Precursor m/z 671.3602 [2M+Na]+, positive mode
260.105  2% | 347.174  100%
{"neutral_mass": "324.1849", "formula": "C17H25FN2O3", "fragments": "347.174 C17H25FN2NaO3+", "smiles": "COc1cc(F)cc(CN2CCCC(O)(CC(=O)N(C)C)C2)c1", "instrument": "Bruker timsTOF Pro 2", "collision_energy": "40 eV", "ccs": "247.6"}
